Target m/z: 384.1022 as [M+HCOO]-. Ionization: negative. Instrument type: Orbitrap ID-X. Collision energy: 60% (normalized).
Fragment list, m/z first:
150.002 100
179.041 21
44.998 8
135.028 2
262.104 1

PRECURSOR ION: C19H18N3O4S-
FORMULA: C18H17N3O2S
GROUPS: amide; thioether; benzene ring
SMILES: CCC(=O)Nc1ccc(SCc2nnc(-c3ccccc3)o2)cc1
NAME: N-(4-{[(5-PHENYL-1,3,4-OXADIAZOL-2-YL)METHYL]SULFANYL}PHENYL)PROPANAMIDE
